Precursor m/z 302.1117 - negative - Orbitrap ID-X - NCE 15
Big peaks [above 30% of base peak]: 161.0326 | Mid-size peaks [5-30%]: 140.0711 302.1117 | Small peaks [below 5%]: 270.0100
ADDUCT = [M-H]-
FORMULA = C13H16F3N3O2
FRAGMENTS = 161.0326 C6H4F3N2-, 140.0711 C7H10NO2-
SMILES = c1(NC(=O)NC2(CO)CCCC2)ccc(C(F)(F)F)nc1
